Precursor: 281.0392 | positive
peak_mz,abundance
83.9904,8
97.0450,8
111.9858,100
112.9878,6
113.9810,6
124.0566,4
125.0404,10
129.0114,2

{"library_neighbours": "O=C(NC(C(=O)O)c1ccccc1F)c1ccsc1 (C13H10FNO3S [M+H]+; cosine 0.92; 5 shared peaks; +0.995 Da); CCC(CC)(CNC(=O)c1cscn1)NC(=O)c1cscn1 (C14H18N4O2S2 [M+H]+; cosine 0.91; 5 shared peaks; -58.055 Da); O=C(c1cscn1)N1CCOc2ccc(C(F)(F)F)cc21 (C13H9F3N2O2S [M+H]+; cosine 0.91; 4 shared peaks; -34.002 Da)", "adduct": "[M+H]+", "candidate_formulas": "C12H9FN2O3S (+0.5 ppm), C9H14Cl2N4S (+1.1 ppm), C5H12ClF2N4O3P (+5.6 ppm); 58 CHNOPSFCl formulas within 10 ppm", "formula": "C12H9FN2O3S", "smiles": "O=C(NC(C(=O)O)c1ccccc1F)c1cscn1", "instrument": "Bruker timsTOF Pro 2", "collision_energy": "40 eV", "ccs": "155.2"}
